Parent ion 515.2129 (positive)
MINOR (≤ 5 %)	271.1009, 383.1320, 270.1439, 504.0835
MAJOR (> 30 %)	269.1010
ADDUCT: [2M+Na]+
NEUTRAL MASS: 246.1117
FORMULA: C12H14N4O2
PRECURSOR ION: C24H28N8NaO4+
INSTRUMENT: Bruker timsTOF Pro 2
COLLISION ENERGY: stepped 20/40 eV
CCS: 218.9
